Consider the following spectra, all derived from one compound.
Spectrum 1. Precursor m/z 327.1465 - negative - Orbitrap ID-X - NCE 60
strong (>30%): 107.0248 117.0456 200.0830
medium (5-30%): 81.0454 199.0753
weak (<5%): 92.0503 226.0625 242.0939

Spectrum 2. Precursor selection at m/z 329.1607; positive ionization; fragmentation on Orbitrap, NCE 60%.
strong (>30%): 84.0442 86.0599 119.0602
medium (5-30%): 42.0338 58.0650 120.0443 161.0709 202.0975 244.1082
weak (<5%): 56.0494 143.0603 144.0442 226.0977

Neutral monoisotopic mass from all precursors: 328.1538 from 327.1465 as [M-H]-; 328.1534 from 329.1607 as [M+H]+.
1. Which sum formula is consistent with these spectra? C17H20N4O3
2. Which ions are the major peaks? from the [M-H]- precursor, 200.0830 C11H10N3O-, 107.0248 C5H3N2O-, 92.0503 C6H6N-, 81.0454 C4H5N2-
3. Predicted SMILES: Cc1cc(=O)nc(-c2ccc(NC(=O)CC3COCCN3)cc2)[nH]1
4. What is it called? N-[4-(4-methyl-6-oxo-1,6-dihydropyrimidin-2-yl)phenyl]-2-(morpholin-3-yl)acetamide
